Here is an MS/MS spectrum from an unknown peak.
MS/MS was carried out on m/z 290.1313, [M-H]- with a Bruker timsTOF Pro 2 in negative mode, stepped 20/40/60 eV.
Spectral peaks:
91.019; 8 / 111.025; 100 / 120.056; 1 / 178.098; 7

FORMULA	C15H18FN3O2
SMILES	CCc1cc(C(=O)NCC(C)Oc2cccc(F)c2)[nH]n1
NAME	3-ethyl-N-[2-(3-fluorophenoxy)propyl]-1H-pyrazole-5-carboxamide
